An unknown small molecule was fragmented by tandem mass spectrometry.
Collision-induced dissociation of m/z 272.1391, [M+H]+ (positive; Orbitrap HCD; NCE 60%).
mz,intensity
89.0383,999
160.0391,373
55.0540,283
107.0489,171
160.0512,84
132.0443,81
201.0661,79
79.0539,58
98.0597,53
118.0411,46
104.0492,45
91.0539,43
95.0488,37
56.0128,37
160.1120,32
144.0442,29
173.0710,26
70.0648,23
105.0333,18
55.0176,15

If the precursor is [M+H]+, then M = 272.1391 - 1.0073 = 271.1318 Da.
The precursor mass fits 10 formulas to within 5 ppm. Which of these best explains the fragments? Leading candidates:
C15H17N3O2 -0.9 ppm, 97%
C10H18ClN7 +2.2 ppm, 62%
C8H17N9S -3.5 ppm, 60%
C8H14FN9O +4.8 ppm, 79%
Peak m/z 201.0661 is consistent with C11H9N2O2+, a subformula of C15H17N3O2 but not of C8H14FN9O.
Formula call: C15H17N3O2 | -0.9 ppm | RDBE 9
Key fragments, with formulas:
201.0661 C11H9N2O2+, loss of pyrrolidine (C4H9N)
132.0443 C8H6NO+, loss of C7H12N2O
107.0489 C7H7O+, loss of C8H11N3O
98.0597 C5H8NO+, loss of C10H10N2O
89.0383 C7H5+, loss of C8H13N3O2
79.0539 C6H7+, loss of C9H11N3O2
55.0540 C4H7+, loss of C11H11N3O2
Product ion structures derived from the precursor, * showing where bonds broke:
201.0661 *C(=O)c1ccc(Cc2nnc(C)o2)cc1
107.0489 *C(=O)c1ccc(*)cc1
98.0597 *C(=O)N1CCCC1
89.0383 *Cc1ccc(*)cc1
Best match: O=C(c1ccc(Cc2nnc(C)o2)cc1)N1CCCC1 [C15H17N3O2]
